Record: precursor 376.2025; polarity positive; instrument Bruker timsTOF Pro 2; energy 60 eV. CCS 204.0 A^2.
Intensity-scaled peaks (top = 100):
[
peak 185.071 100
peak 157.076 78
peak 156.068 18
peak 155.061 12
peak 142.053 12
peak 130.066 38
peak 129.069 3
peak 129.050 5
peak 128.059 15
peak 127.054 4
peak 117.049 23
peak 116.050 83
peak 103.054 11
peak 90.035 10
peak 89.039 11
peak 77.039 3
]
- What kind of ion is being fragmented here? [M+H]+
- Formula: C23H25N3O2
- What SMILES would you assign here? Cc1ccc(OC2CCN(C(=O)c3ccc(-n4ccc(C)n4)cc3)CC2)cc1
